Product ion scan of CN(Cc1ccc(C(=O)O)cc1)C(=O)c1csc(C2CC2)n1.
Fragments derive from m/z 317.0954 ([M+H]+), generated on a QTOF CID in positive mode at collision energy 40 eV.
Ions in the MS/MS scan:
- abundant [>30%]: 107.0498 [C7H7O+] 135.0449 [C8H7O2+]
- less abundant [5-30%]: 77.0388 [C6H5+] 124.0224 [C6H6NS+] 152.0173 [C7H6NOS+]
- low abundance [<5%]: 97.0112 138.0383 260.0744
